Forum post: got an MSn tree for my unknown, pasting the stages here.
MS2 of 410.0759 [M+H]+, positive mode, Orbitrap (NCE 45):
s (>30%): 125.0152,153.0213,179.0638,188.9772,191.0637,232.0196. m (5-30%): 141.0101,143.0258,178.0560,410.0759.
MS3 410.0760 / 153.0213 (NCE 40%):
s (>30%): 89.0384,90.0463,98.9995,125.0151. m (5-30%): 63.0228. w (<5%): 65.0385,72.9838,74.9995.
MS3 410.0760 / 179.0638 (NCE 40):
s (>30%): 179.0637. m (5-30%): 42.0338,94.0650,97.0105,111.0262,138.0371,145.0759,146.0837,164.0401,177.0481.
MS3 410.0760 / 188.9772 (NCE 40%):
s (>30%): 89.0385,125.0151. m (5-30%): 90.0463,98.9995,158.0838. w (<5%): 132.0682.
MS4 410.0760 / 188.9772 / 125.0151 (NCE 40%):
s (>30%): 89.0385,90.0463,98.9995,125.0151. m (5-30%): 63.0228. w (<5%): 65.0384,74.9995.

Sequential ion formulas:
C18H21ClN3O2S2+, minus C9H10ClNO2S gives C9H11N2S+
C18H21ClN3O2S2+, minus C11H15N3S gives C7H6ClO2S+, minus O2S gives C7H6Cl+
FORMULA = C18H20ClN3O2S2
SMILES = Cc1nn(CCNS(=O)(=O)c2cccc(Cl)c2C)c(C)c1-c1ccsc1
